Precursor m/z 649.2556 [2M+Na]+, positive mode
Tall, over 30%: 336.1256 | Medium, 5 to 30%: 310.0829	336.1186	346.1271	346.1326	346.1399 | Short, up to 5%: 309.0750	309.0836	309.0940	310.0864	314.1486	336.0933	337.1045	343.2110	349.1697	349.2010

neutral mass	313.1339
formula	C16H16FN5O
instrument	Bruker timsTOF Pro 2
collision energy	20 eV
ccs	253.6
